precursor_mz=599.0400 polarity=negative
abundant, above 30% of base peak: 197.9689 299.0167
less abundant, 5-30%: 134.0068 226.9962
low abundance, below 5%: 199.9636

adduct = [2M-H]-
formula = C11H12N2O4S2
smiles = CC(C(=O)O)N(C)S(=O)(=O)c1ccc2ncsc2c1
name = 2-(N-methyl-1,3-benzothiazole-6-sulfonamido)propanoic acid
instrument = Bruker timsTOF Pro 2
collision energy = 20/40/60 eV combined
ccs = 218.2
